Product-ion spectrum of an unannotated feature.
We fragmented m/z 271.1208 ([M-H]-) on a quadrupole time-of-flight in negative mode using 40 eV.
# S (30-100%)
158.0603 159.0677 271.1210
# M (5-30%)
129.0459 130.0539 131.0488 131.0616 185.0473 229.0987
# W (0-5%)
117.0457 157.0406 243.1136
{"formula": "C14H16N4O2", "groups": "amide, benzene ring", "smiles": "O=C(Nc1ccc(-c2nnc[nH]2)cc1)C1CCOCC1"}
